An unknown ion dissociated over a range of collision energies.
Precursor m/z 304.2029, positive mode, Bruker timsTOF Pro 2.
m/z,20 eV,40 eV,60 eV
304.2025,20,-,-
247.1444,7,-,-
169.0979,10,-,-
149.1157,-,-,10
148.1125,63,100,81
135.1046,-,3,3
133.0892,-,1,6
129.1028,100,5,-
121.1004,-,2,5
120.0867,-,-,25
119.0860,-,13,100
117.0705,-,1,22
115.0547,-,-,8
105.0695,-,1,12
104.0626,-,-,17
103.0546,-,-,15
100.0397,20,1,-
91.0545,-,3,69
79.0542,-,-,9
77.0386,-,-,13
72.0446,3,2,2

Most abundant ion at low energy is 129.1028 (C6H13N2O+); at high energy it is 119.0860 (C9H11+).
{"adduct": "[M+H]+", "fragments": "169.0979 C8H13N2O2+, 148.1125 C10H14N+, 129.1028 C6H13N2O+, 119.0860 C9H11+, 117.0705 C9H9+, 105.0695 C8H9+, 104.0626 C8H8+, 103.0546 C8H7+", "formula": "C17H25N3O2", "smiles": "Cc1cc(C)c(NCC(=O)N(C)CC(=O)NC2CC2)c(C)c1", "name": "N-[(cyclopropylcarbamoyl)methyl]-N-methyl-2-[(2,4,6-trimethylphenyl)amino]acetamide"}
